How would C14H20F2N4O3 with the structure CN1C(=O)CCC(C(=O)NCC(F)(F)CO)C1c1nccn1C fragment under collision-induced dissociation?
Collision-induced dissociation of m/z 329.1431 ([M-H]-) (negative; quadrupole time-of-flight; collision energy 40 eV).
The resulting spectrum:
218.0939,100 "C11H12N3O2-"
188.0830,38 "C10H10N3O-"
259.1186,31 "C13H15N4O2-"
176.0830,29 "C9H10N3O-"
214.1021,24
161.0710,17 "C9H9N2O-"
202.0956,10
202.0998,10
CCS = 171.8
